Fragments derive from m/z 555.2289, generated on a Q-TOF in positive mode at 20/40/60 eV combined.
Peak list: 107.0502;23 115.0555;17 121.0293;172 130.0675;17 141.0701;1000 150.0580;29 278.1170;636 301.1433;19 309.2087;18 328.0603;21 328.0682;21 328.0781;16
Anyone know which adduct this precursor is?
[2M+H]+
What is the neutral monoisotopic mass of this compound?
277.1103
Give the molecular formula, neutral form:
C18H15NO2
Propose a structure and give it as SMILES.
O=C(NCc1ccc2ccccc2c1)c1cccc(O)c1
